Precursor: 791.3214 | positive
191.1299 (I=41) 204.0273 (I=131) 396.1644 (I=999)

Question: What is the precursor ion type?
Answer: [2M+H]+
Question: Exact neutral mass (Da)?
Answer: 395.1569
Question: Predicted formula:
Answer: C18H20F3N5O2
Question: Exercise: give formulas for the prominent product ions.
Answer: 396.1644 C18H21F3N5O2+
Question: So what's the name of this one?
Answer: 5-(4-{5H,6H,7H-pyrrolo[2,1-c][1,2,4]triazol-3-yl}piperidine-1-carbonyl)-2-(2,2,2-trifluoroethoxy)pyridine
Question: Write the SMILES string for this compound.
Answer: O=C(c1ccc(OCC(F)(F)F)nc1)N1CCC(c2nnc3n2CCC3)CC1
Question: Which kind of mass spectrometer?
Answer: Bruker timsTOF Pro 2
Question: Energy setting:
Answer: 60 eV
Question: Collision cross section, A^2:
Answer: 265.7
